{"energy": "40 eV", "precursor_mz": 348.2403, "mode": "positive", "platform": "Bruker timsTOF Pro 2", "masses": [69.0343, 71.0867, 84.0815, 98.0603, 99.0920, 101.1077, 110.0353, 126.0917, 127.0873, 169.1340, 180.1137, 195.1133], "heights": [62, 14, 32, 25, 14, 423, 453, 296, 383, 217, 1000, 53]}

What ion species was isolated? [M+H]+
Molecule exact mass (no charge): 347.2321
The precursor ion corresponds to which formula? C18H30N5O2+
Fragmentation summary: 180.1137 C9H14N3O+, 127.0873 C6H11N2O+, 126.0917 C7H12NO+, 110.0353 C4H4N3O+, 101.1077 C5H13N2+
Annotation, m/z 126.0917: C7H12NO+
Loss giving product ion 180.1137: C9H16N2O
Neutral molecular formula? C18H29N5O2
Number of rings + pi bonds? 7
Substructure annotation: amide; urea; pyrazole
Assigned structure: CC(C)CCn1ccc(NC(=O)N2CCCN(C(=O)C3CC3)CC2)n1
